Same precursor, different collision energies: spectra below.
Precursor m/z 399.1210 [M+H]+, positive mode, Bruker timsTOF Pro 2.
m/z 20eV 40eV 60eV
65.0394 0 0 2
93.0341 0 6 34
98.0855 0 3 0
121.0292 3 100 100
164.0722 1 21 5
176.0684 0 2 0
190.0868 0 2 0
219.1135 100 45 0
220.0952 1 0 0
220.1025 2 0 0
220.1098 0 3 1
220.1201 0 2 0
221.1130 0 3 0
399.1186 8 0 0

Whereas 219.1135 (C12H15N2O2+) is the most intense fragment under gentle conditions, 121.0292 (C7H5O2+) prevails under harsh ones.
fragments: 219.1135 C12H15N2O2+; 164.0722 C9H10NO2+; 121.0292 C7H5O2+; 93.0341 C6H5O+
formula: C20H19ClN4O3
smiles: O=C(c1cccc(O)c1)N1CCN(Cc2nnc(-c3cccc(Cl)c3)o2)CC1
